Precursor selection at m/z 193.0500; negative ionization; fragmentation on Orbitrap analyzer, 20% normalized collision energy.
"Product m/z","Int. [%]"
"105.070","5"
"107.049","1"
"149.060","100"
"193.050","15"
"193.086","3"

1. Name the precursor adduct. [M-H]-
2. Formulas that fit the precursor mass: C8H12F2OS (-2.1 ppm), C10H10O4 (-3.3 ppm), C11H11FS (+3.7 ppm); 4 CHNOPSFCl formulas within 5 ppm
3. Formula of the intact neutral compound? C10H10O4
4. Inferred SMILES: O1CC(CC(=O)O)c2ccc(O)cc21
